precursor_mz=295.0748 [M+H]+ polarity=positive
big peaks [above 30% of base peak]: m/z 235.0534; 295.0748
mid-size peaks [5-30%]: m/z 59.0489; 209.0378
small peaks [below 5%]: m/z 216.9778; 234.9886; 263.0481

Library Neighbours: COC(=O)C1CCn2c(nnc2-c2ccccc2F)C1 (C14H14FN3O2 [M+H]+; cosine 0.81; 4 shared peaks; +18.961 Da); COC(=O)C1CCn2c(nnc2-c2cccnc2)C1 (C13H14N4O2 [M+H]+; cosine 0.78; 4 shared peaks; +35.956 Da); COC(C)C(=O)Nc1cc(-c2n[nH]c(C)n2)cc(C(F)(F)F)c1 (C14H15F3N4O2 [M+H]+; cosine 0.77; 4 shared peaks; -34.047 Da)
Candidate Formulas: C13H14N2O4S (+0.3 ppm), C13H11F5O2 (-1.4 ppm), C14H7FN6O (+3.4 ppm), C14H15FN2S2 (+4.9 ppm); 28 CHNOPSFCl formulas within 5 ppm
Formula: C13H14N2O4S
Groups: amide; methoxy; benzene ring; thiazole
Smiles: COC(C)C(=O)Nc1nc2cc3c(cc2s1)OCCO3
Instrument: Orbitrap ID-X
Collision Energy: NCE 20
